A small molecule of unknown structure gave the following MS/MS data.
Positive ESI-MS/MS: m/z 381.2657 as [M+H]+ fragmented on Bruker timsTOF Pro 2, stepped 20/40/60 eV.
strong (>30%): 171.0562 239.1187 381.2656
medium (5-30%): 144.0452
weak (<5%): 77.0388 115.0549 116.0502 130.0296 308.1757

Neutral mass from [M+H]+: 381.2657 - 1.0073 = 380.2584 Da.
With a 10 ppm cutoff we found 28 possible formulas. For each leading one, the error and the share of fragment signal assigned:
C15H34ClFN8 +1.4 ppm, 96%
C23H32N4O +2.1 ppm, 100%
C18H32F4N4 +5.6 ppm, 88%
Record: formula C23H32N4O; mass accuracy +2.1 ppm; RDBE 10; chosen by fragment support.
Interpretation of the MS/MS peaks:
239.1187 C15H15N2O+, loss of C8H18N2
171.0562 C10H7N2O+, loss of C13H26N2
144.0452 C9H6NO+, loss of C14H27N3
116.0502 C8H6N+, loss of C15H27N3O
Annotated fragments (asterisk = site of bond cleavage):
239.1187 *C(=O)c1cnn(C2CCCC2)c1-c1ccccc1
171.0562 *C(=O)c1cnn(*)c1-c1ccccc1
It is 1-(1-cyclopentyl-5-phenyl-1H-pyrazole-4-carbonyl)-N,N-diethylpyrrolidin-3-amine, C23H32N4O; SMILES string CCN(CC)C1CCN(C(=O)c2cnn(C3CCCC3)c2-c2ccccc2)C1.
